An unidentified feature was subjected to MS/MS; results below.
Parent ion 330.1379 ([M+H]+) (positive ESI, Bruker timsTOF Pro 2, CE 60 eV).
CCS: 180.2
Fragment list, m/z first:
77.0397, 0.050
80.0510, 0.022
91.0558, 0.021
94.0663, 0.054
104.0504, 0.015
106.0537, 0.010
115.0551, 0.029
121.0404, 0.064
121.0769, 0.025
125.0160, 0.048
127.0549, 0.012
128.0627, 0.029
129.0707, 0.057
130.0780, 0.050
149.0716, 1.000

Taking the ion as [M+H]+, the neutral mass is 330.1379 - 1.0073 = 329.1306 Da.
Taking C18H20ClN3O from the 42 candidates at 10 ppm (+3.4 ppm error, RDBE 10).
Assigned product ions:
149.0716 C8H9N2O+, loss of C10H12ClN
130.0780 C10H10+, loss of C8H11ClN3O
129.0707 C10H9+, loss of C8H12ClN3O
125.0160 C7H6Cl+, loss of C11H15N3O; chlorobenzyl
121.0404 C6H5N2O+, loss of C12H16ClN
77.0397 C6H5+, loss of C12H16ClN3O; phenyl
Fragment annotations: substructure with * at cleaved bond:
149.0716 *C(=O)c1[nH]nc2c1CCCC2
125.0160 *C(*)c1ccc(Cl)cc1
77.0397 *c1ccc(*)cc1
Identified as O=C(c1[nH]nc2c1CCCC2)N1CCCC1c1ccc(Cl)cc1 (molecular formula C18H20ClN3O).
